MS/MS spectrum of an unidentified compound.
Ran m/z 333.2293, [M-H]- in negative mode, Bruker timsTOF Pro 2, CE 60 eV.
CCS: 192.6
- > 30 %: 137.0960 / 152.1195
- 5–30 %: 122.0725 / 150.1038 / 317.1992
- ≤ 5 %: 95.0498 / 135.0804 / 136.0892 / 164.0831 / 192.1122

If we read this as [M-H]-, the neutral should be 333.2293 + 1.0073 = 334.2366 Da.
Mass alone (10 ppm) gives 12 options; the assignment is C18H30N4O2, error -0.9 ppm, RDBE 6.
Fragments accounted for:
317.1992 C17H25N4O2-, loss of CH4
152.1195 C8H14N3-, loss of C10H15NO2
150.1038 C8H12N3-, loss of C10H17NO2
137.0960 C9H13O-, loss of C9H16N4O
136.0892 C7H10N3-, loss of C11H19NO2
122.0725 C6H8N3-, loss of C12H21NO2
95.0498 C6H7O-, loss of C12H22N4O
Here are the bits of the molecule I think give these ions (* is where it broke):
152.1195 *Nc1cc(C(C)(C)C)nn1C
150.1038 *Nc1cc(C(C)(C)C)nn1C
95.0498 *OC1CCCCC1*
Confirmed: Cn1nc(C(C)(C)C)cc1NC(=O)CN1CCOC2CCCCC21 (C18H30N4O2).
Record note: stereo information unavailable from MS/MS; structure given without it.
